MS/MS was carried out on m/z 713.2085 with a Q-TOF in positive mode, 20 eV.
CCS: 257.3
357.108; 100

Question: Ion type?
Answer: [2M+H]+
Question: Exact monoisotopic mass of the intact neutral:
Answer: 356.1008
Question: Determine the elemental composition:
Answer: C18H16N2O6
Question: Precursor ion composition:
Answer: C36H33N4O12+
Question: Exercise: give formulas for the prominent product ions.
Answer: 357.108 C18H17N2O6+
